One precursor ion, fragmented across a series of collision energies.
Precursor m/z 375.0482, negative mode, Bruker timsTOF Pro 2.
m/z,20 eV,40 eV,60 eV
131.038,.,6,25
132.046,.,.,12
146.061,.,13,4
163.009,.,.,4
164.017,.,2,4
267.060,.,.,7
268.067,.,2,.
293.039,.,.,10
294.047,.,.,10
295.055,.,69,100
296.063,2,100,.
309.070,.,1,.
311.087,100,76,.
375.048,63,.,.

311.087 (C17H15N2O2S-) is most intense at low collision energy but is overtaken by 295.055 (C16H11N2O2S-) at high collision energy.
1. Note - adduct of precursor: [M-H]-
2. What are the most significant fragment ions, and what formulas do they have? 311.087 C17H15N2O2S-; 296.063 C16H12N2O2S-; 295.055 C16H11N2O2S-
3. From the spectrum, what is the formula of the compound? C17H16N2O4S2
4. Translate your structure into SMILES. c12nc(Cc3cccc(OC)c3)[nH]c(=O)c1c1c(s2)CS(=O)(=O)CC1
